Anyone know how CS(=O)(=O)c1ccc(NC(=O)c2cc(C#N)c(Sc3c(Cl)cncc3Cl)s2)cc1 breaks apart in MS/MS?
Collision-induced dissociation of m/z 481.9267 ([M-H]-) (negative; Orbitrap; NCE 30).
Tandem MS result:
- S (over 30%): 284.911 [C10H3Cl2N2S2-]
- M (5 to 30%): 177.929 [C5H2Cl2NS-] 137.948 [C5NS2-]
- W (up to 5%): 328.901 196.007 [C8H6NO3S-]
